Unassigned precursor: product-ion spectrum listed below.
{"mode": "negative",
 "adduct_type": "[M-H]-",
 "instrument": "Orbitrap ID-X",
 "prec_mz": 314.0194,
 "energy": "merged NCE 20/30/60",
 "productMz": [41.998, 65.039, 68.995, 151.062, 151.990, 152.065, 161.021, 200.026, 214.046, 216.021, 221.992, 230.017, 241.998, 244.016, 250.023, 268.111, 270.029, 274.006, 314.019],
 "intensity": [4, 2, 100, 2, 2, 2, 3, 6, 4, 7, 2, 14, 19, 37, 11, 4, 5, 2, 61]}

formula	C14H9ClF3NO2
groups	carbamate; benzene ring; trifluoromethyl; aryl chloride; alkyne
name	efavirenz
smiles	O=C1Nc2ccc(Cl)cc2C(C#CC2CC2)(C(F)(F)F)O1
main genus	Stachybotrys
